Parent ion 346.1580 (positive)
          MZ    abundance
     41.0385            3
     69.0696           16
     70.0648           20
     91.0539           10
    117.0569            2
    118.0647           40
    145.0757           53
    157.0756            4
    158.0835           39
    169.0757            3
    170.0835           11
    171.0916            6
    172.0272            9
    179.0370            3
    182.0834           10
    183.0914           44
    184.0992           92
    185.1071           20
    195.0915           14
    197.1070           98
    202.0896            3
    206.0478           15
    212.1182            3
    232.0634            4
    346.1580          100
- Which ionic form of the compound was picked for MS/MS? [M+H]+
- Assigned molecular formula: C18H23N3O2S
- Ion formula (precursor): C18H24N3O2S+
- Please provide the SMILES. N1(S(=O)(=O)CCC2CC2)CCCC1c1ncc(-c2ccccc2)[nH]1
- Instrument: Orbitrap ID-X
- Collision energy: NCE 20/45/60 merged
